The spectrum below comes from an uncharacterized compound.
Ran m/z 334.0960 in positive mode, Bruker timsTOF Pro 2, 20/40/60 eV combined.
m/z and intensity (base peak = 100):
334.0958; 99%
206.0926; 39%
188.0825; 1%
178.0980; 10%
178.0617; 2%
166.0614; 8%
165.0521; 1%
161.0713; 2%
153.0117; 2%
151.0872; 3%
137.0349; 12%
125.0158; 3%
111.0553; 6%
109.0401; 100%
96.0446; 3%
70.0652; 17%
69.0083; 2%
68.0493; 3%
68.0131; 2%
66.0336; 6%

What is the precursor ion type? [M+H]+. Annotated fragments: 206.0926 C10H12N3O2+, 109.0401 C5H5N2O+, 70.0652 C4H8N+. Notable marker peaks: 125.0158 = chlorobenzyl, 70.0652 = pyrrolinium (proline/pyrrolidine immonium). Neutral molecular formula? C16H16ClN3O3. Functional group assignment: amide; phenol; benzene ring; pyrrolidine; pyrimidine; aryl chloride. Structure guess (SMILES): c1(C(=O)N2CCC(Oc3cccc(Cl)c3)C2)cc(C)nc(O)n1. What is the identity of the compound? 4-[3-(3-chlorophenoxy)pyrrolidine-1-carbonyl]-6-methylpyrimidin-2-ol.
